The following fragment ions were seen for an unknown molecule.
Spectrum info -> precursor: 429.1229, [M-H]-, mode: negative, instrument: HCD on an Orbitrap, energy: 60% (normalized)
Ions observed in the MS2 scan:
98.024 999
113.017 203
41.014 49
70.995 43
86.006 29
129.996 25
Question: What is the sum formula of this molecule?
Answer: C20H22N4O5S
Question: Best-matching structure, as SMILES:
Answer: COc1ccc2[nH]cc(CCNC(=O)c3sc(NC(=O)CCC(=O)O)nc3C)c2c1
Question: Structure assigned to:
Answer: EiM08-26631
